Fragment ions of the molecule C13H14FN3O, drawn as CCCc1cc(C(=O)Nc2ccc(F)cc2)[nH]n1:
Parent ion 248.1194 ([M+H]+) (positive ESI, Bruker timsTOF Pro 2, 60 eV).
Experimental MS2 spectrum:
moz <- c(67.029, 74.016, 75.023, 77.039, 79.030, 79.055, 80.037, 95.029, 108.032, 137.071)
ab <- c(16, 3, 4, 6, 18, 4, 97, 8, 100, 89)
label <- c("C3H3N2+", NA, "C6H3+", "C6H5+", "C4H3N2+", NA, "C4H4N2+", "C6H4F+", "C5H4N2O+", "C7H9N2O+")
Collision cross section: 157.8
